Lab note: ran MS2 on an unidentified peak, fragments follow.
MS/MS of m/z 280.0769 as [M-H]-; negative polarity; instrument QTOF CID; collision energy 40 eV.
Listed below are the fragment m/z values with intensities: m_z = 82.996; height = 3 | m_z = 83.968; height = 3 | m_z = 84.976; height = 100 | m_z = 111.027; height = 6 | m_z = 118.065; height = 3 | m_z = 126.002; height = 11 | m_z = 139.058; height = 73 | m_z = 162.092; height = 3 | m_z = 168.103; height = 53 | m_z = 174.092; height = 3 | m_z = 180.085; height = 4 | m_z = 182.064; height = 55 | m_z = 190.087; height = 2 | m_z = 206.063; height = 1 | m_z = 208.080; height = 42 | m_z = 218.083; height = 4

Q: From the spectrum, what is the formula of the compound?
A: C12H15N3O3S
Q: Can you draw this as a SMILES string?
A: O=C(O)C1CC2CCCCC2N1C(=O)c1cnns1
